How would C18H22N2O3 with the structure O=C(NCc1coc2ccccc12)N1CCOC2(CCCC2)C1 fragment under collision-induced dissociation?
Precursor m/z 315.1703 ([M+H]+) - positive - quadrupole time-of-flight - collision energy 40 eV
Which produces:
- +++ [above 30% of base peak]: 81.071 [C6H9+]; 131.050 [C9H7O+]; 142.123 [C8H16NO+]
- ++ [5-30%]: 74.061 [C3H8NO+]; 79.055 [C6H7+]; 99.081 [C6H11O+]; 103.055 [C8H7+]; 140.108 [C8H14NO+]; 168.103 [C9H14NO2+]
- + [below 5%]: 70.029 [C3H4NO+]; 77.039 [C6H5+]; 88.040 [C3H6NO2+]; 97.089 [C6H11N+]; 100.040 [C4H6NO2+]; 120.082 [C8H10N+]; 124.113 [C8H14N+]
